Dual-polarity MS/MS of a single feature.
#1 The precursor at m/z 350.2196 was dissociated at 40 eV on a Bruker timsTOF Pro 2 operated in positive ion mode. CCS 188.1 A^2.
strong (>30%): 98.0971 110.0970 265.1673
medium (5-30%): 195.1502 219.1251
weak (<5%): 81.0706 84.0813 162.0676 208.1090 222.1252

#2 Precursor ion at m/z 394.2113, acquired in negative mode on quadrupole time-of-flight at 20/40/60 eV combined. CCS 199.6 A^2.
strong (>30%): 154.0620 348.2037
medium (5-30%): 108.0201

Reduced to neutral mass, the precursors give 349.2123 from 350.2196 as [M+H]+, 349.2131 from 394.2113 as [M+HCOO]-.
1. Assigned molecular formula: C17H27N5O3
2. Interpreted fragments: from the [M+H]+ precursor, 265.1673 C13H21N4O2+; 219.1251 C11H15N4O+; 195.1502 C11H19N2O+; 110.0970 C7H12N+; 98.0971 C6H12N+
3. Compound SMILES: CCOC(=O)c1c[nH]n(C2CCN(C(C)C(=O)NC3CC3)CC2)c1=N
